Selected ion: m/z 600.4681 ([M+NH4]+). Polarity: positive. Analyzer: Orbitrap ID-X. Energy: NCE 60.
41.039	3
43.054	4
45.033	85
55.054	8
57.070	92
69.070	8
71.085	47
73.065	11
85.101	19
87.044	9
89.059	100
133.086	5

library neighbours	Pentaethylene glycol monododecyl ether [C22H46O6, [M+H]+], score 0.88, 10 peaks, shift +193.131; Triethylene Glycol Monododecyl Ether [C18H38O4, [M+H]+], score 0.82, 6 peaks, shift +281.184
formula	C30H62O10
precursor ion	C30H66NO10+
fragments	89.059 C4H9O2+, 57.070 C4H9+, 45.033 C2H5O+
diagnostic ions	57.070 = butyl cation
rdbe	0
name	Polidocanol
smiles	C(COCCOCCOCCOCCO)OCCOCCOCCOCCOCCCCCCCCCCCC
